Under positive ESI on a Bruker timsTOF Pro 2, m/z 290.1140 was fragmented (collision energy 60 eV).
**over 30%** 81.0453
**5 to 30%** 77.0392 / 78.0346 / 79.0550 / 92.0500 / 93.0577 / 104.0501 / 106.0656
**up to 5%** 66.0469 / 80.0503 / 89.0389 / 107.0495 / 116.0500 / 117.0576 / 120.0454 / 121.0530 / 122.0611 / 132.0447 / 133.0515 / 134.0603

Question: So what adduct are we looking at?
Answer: [M+H]+
Question: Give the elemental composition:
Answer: C14H15N3O4
Question: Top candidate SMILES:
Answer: C(=O)(COc1cccc(NC(=O)Cn2cccn2)c1)OC
